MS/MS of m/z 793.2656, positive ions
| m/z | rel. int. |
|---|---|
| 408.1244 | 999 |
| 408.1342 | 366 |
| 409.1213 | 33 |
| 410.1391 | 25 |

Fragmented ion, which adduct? [2M+Na]+. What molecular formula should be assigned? C19H20FN5OS. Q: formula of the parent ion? C38H40F2N10NaO2S2+. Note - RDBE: 12. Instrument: Bruker timsTOF Pro 2. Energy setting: 20/40/60 eV combined. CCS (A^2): 279.2.
